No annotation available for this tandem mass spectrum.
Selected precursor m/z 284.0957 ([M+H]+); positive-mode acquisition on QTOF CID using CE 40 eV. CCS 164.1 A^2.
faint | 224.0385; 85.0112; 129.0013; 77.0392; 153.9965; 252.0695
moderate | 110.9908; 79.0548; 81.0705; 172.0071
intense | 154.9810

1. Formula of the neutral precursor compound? C13H17NO4S
2. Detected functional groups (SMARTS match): carboxylic acid, amide, methoxy, thiophene
3. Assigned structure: COCCC1(NC(=O)c2ccc(C(=O)O)s2)CCC1
4. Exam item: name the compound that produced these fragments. 5-{[1-(2-methoxyethyl)cyclobutyl]carbamoyl}thiophene-2-carboxylic acid
